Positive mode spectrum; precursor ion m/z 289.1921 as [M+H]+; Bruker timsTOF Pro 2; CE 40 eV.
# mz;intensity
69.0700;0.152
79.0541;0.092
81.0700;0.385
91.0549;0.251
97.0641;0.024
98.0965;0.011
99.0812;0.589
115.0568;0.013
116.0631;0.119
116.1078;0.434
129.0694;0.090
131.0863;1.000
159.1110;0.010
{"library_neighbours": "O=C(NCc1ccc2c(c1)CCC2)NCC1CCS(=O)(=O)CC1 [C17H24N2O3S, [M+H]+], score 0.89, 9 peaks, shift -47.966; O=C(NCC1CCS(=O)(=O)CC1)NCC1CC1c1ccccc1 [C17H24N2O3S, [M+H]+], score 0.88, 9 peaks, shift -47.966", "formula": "C17H24N2O2", "fragments": "131.0863 C10H11+; 116.1078 C6H14NO+; 116.0631 C9H8+; 99.0812 C6H11O+; 91.0549 C7H7+; 81.0700 C6H9+; 79.0541 C6H7+; 69.0700 C5H9+", "rdbe": "7", "smiles": "CC(NC(=O)NC1(C)Cc2ccccc2C1)C1CCOC1"}
